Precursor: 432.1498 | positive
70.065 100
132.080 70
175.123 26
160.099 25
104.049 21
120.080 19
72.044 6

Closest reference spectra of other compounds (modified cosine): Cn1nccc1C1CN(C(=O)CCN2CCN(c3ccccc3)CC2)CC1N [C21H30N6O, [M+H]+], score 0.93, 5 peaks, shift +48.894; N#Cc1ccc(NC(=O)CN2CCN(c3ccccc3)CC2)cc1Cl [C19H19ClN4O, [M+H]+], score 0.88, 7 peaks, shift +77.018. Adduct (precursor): [M+H]+. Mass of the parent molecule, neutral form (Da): 431.1432. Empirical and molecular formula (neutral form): C20H19F6N3O. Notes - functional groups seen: amide, tertiary amine, aniline nitrogen, benzene ring, piperazine, trifluoromethyl. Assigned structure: O=C(CN1CCN(c2ccccc2)CC1)Nc1cc(C(F)(F)F)cc(C(F)(F)F)c1. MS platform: Orbitrap ID-X. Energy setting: NCE 60.
